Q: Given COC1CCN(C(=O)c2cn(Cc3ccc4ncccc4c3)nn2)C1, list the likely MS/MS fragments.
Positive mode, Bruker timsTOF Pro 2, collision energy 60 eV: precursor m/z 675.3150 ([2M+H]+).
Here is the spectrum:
m/z  Abund
142.0655  1.00
209.0720  0.18
211.0878  0.11
100.0396  0.06
128.0713  0.05
